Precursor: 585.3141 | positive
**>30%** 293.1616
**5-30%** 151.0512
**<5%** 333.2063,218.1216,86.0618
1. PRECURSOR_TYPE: [2M+H]+
2. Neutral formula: C14H20N4O3
3. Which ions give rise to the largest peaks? 293.1616 C14H21N4O3+; 151.0512 C7H7N2O2+
4. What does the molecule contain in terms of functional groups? amide, tertiary amine, morpholine, pyrrolidine, pyrazole
5. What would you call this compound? (4aS,7aR)-4-methyl-6-{5H,6H,7H-pyrazolo[3,2-b][1,3]oxazine-2-carbonyl}-octahydropyrrolo[3,4-b][1,4]oxazine
6. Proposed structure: n1c(C(=O)N2CC3OCCN(C)C3C2)cc2n1CCCO2
7. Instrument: Bruker timsTOF Pro 2
8. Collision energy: 20/40/60 eV combined
9. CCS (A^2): 247.7
